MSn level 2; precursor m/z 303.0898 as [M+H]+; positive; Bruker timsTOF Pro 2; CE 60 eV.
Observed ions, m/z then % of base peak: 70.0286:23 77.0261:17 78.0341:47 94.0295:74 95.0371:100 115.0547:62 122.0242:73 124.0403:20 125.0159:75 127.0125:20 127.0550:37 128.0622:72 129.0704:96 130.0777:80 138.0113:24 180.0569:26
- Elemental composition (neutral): C16H15ClN2O2
- Which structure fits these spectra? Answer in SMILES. O=C(c1ccc(O)nc1)N1CCCC1c1ccc(Cl)cc1
